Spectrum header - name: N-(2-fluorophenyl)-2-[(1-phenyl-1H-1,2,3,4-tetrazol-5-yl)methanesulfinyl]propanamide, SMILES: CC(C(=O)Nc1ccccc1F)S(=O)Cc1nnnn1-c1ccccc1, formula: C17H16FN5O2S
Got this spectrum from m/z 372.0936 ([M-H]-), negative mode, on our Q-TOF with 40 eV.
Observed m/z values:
73.970 3
90.034 4
92.050 3
96.999 5
109.012 5
110.041 100
116.051 5
117.046 50
129.046 3
134.041 7
157.052 5
205.018 6
205.077 23
225.083 7
231.093 4
